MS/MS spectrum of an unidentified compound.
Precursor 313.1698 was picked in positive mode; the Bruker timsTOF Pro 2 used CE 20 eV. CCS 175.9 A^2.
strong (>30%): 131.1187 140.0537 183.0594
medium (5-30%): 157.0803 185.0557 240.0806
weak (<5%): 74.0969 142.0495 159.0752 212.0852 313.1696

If [M+H]+ is correct, the neutral compound is 313.1698 - 1.0073 = 312.1625 Da.
For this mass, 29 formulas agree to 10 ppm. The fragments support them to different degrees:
C14H24N4O2S +1.7 ppm, 98%
C12H26FN2O4P +3.5 ppm, 68%
C11H22F2N4O4 +5.2 ppm, 69%
C16H25ClN2O2 +6.6 ppm, 62%
C9H22F2N8S -9.9 ppm, 69%
The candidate C14H24N4O2S wins on explained fragment intensity; error +1.7 ppm, RDBE 5.
Assign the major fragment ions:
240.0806 C10H14N3O2S+, loss of C4H11N
183.0594 C8H11N2OS+, loss of C6H14N2O
157.0803 C7H13N2S+, loss of C7H12N2O2
140.0537 C7H10NS+, loss of C7H15N3O2
131.1187 C6H15N2O+, loss of C8H10N2OS
74.0969 C4H12N+, loss of C10H13N3O2S
Substructure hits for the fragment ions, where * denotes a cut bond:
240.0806 *C(=O)CNC(=O)NC(CC)c1nc(C)cs1
183.0594 *C(=O)NC(CC)c1nc(C)cs1
157.0803 *NC(CC)c1nc(C)cs1
140.0537 *C(CC)c1nc(C)cs1
Structure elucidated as CCC(NC(=O)NCC(=O)NCC(C)C)c1nc(C)cs1; its formula is C14H24N4O2S.
